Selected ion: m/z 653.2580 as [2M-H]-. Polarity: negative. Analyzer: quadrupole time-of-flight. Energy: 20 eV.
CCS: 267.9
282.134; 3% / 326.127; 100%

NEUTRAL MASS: 327.1331
FORMULA: C16H17N5O3
FRAGMENTS: 326.127 C16H16N5O3-
